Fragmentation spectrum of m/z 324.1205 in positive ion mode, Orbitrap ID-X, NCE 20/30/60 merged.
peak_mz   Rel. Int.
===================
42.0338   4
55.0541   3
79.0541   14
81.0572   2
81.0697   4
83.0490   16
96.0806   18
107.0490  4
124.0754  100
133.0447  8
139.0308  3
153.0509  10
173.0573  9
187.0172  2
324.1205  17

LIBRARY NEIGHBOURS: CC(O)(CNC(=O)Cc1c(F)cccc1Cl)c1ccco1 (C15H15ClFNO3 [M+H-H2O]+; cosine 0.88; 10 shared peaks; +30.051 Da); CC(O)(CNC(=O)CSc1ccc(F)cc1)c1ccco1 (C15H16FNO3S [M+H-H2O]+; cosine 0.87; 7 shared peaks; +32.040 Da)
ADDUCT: [M+H-H2O]+
CANDIDATE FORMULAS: C17H18F3NO3 (-0.3 ppm), C9H20ClF4N5O2 (-1.1 ppm), C12H21F6NOS (-3.0 ppm), C14H25ClFNO3S (+3.0 ppm), C12H21F2N3O4S (+5.0 ppm); 34 CHNOPSFCl formulas within 5 ppm
FORMULA: C17H18F3NO3
FRAGMENTS: 153.0509 C9H7F2+, 124.0754 C7H10NO+, 96.0806 C6H10N+, 83.0490 C5H7O+, 79.0541 C6H7+
SMILES: C(F)(F)(F)c1ccc(CCC(=O)NCC(C)(O)c2ccco2)cc1
